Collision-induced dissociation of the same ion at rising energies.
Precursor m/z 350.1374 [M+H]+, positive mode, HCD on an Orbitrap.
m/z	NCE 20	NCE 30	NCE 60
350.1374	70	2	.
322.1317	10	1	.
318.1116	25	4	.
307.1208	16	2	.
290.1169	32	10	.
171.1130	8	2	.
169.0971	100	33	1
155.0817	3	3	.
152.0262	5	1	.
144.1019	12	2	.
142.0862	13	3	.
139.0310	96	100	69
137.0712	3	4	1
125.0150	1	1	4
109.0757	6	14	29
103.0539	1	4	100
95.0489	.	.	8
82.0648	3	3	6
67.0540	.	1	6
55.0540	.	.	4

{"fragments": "318.1116 C15H17ClN5O+; 290.1169 C14H17ClN5+; 144.1019 C7H14NO2+; 142.0862 C7H12NO2+; 139.0310 C8H8Cl+; 103.0539 C8H7+", "formula": "C16H20ClN5O2", "smiles": "COC(=O)C1CCN(c2nnnn2CCc2ccc(Cl)cc2)CC1"}
